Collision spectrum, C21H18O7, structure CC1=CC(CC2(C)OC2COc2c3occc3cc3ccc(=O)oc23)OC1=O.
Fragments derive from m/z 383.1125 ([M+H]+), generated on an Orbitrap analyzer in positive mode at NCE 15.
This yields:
major (> 30 %): [163.0756 / 181.0864 / 203.0343 / 383.1137]
moderate (5–30 %): [135.0806 / 136.0885 / 145.0650 / 215.0346 / 337.1081 / 347.0921 / 365.1026]
minor (≤ 5 %): [153.0912 / 355.1187]
